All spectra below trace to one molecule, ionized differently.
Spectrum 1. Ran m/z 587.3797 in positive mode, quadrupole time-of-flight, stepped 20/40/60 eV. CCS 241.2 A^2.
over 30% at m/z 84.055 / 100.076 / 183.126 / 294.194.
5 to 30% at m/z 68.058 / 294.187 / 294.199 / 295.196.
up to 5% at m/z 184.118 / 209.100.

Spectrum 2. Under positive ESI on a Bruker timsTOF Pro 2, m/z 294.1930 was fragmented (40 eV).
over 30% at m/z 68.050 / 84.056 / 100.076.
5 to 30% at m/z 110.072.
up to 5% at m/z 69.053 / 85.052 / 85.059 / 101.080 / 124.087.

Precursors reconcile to 293.1862 from 587.3797 as [2M+H]+; 293.1857 from 294.1930 as [M+H]+.
formula: C14H23N5O2
fragments: from the [M+H]+ precursor, 110.072 C5H8N3+, 100.076 C5H10NO+, 84.056 C3H6N3+, 68.050 C4H6N+
smiles: CCC1CC1NC(=O)N1CC(OC)CC1c1nncn1C
